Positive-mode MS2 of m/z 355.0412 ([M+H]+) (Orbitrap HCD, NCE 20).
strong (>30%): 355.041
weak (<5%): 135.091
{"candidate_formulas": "C15H4F6N4 (-0.3 ppm), C9H21Cl2N2O4PS (+0.7 ppm), C17H11ClN4OS (-0.8 ppm); 78 CHNOPSFCl formulas within 5 ppm", "formula": "C17H11ClN4OS", "rdbe": "14", "groups": "amide, benzene ring, pyridine, thiophene, imidazole, aryl chloride", "smiles": "O=C(Nc1ccc(-c2nc3ccncc3[nH]2)cc1)c1cc(Cl)cs1"}
